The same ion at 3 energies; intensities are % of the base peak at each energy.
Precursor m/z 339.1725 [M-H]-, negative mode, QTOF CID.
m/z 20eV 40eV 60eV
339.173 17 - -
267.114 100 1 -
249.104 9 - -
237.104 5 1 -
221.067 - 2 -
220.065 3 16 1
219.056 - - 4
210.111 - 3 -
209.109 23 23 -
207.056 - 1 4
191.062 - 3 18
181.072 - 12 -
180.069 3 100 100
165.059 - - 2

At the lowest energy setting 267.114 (C16H15N2O2-) is the base peak; at the highest, 180.069 (C12H8N2-) is.
Annotate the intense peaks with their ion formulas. 267.114 C16H15N2O2-; 220.065 C14H8N2O-; 209.109 C14H13N2-; 191.062 C13H7N2-; 180.069 C12H8N2-. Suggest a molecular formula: C20H24N2O3. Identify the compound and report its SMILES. CCn1c2ccccc2c2cc(NC(=O)C(O)C(C)(O)CC)ccc21.
